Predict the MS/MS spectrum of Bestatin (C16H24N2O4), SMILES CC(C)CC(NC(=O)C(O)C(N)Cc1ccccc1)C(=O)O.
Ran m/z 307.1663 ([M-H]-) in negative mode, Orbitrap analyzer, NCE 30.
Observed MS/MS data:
strong (>30%): 130.087 [C6H12NO2-] 144.102 [C7H14NO2-] 307.165 [C16H23N2O4-]
medium (5-30%): 72.992 91.055 [C7H7-] 114.092 [C6H12NO-] 133.065 [C9H9O-] 188.092 [C8H14NO4-] 229.061 263.175 [C15H23N2O2-]
weak (<5%): 131.049 [C9H7O-] 142.086 [C7H12NO2-] 148.076 [C9H10NO-] 170.081 [C8H12NO3-] 228.053 246.149 [C15H20NO2-]
